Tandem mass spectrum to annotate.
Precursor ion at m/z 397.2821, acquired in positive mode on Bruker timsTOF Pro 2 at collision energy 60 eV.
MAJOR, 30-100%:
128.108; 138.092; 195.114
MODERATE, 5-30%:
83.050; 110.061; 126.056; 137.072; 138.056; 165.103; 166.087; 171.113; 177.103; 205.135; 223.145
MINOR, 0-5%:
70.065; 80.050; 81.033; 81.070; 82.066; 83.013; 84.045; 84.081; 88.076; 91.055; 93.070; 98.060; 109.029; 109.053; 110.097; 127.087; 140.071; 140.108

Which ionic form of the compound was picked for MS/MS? [M+H]+
Q: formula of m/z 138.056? C7H8NO2+
Which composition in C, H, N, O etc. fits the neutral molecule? C20H36N4O4
Ring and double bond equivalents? 5
Detected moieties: amide, tertiary amine, morpholine
Can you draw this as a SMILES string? CC(CNC(=O)C1(C(=O)NCC(C)N2CCOCC2)CCC1)N1CCOCC1
Name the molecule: N'1,N1-bis[2-(morpholin-4-yl)propyl]cyclobutane-1,1-dicarboxamide
